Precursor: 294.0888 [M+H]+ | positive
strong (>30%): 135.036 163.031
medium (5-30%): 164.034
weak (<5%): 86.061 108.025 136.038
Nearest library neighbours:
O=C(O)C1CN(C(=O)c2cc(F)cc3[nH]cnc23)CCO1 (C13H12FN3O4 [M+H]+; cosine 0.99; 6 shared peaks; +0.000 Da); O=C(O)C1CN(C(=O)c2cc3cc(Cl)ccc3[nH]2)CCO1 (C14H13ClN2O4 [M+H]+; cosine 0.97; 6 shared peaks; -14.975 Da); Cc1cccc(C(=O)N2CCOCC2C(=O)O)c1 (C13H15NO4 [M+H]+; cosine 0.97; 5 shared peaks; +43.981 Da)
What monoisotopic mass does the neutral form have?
293.0812
Suggest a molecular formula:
C13H12FN3O4
Which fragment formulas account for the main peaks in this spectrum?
163.031 C8H4FN2O+, 135.036 C7H4FN2+, 86.061 C4H8NO+
SMILES:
O=C(O)C1COCCN1C(=O)c1cc(F)cc2[nH]cnc12
Instrument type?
Bruker timsTOF Pro 2
CE:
40 eV
CCS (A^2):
162.3
